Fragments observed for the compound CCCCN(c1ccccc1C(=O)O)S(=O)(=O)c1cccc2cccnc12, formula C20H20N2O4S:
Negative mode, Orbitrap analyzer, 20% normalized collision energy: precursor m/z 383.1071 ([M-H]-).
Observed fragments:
strong (>30%): 275.1547 217.0763
medium (5-30%): 116.0500 [C8H6N-] 383.1071 [C20H19N2O4S-] 339.1170 [C19H19N2O2S-] 148.1122 [C10H14N-]
weak (<5%): 64.9697 [HO2S-] 212.0742 [C10H14NO2S-] 273.1387
